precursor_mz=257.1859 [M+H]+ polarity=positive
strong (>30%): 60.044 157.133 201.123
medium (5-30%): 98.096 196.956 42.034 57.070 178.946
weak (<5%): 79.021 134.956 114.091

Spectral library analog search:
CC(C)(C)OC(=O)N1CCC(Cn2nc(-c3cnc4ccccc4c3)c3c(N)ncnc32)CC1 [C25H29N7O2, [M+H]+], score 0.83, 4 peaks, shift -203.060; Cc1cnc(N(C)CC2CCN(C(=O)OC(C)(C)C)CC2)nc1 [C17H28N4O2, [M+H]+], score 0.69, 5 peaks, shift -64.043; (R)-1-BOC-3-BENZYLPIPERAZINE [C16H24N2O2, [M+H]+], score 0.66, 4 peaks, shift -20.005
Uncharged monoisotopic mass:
256.1787
Formula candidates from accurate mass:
C13H24N2O3 (-0.3 ppm)
Formula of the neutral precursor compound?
C13H24N2O3
Main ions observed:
201.123 C9H17N2O3+; 157.133 C8H17N2O+; 60.044 C2H6NO+
SMILES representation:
CC(C)(C)OC(=O)N1CCC2(CC1)CC(N)CO2
Which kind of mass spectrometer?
Orbitrap ID-X
Collision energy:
NCE 15/20/60 merged
